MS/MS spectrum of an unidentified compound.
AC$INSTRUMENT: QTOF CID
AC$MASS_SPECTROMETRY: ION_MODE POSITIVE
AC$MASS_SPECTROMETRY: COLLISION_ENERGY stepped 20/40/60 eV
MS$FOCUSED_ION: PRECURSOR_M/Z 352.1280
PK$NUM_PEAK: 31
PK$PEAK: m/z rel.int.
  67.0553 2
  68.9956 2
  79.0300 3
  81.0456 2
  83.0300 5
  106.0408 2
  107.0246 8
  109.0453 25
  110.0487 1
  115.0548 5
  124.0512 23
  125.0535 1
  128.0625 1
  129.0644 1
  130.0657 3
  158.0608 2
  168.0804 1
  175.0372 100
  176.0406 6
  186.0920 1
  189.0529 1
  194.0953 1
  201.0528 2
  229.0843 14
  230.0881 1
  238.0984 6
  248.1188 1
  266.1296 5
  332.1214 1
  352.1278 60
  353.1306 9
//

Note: [M+H]+ assumed; M = 352.1280 - 1.0073 = 351.1207 Da.
Elemental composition C17H16F3N3O2 (+3.6 ppm, RDBE 10), picked from 77 formulas within 10 ppm.
Consistent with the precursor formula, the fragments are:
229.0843 C12H12F3O+, loss of C5H5N3O
175.0372 C8H6F3O+, loss of C9H11N3O
107.0246 C5H3N2O+, loss of C12H14F3NO
Which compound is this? N-({1-[3-(trifluoromethoxy)phenyl]cyclobutyl}methyl)pyridazine-3-carboxamide, C17H16F3N3O2, SMILES O=C(NCC1(c2cccc(OC(F)(F)F)c2)CCC1)c1cccnn1.
Similar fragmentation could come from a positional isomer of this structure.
